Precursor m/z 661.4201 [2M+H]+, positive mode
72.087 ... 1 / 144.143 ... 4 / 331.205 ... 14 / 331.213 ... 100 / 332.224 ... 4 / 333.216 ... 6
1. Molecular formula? C18H26N4O2
2. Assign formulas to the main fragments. 331.213 C18H27N4O2+
3. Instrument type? Bruker timsTOF Pro 2
4. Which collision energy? 20 eV
5. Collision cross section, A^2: 262.0
